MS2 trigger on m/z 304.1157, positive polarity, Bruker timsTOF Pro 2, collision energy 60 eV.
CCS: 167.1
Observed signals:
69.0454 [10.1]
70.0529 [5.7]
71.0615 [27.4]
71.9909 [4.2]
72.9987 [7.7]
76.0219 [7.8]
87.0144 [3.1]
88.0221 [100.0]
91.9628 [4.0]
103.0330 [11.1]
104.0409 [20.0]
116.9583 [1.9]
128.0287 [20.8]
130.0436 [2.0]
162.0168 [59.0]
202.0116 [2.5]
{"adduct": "[M+H]+", "formula": "C12H21N3O2S2", "smiles": "CCOC(=O)C(Sc1nnc(N(C)C)s1)C(C)(C)C"}
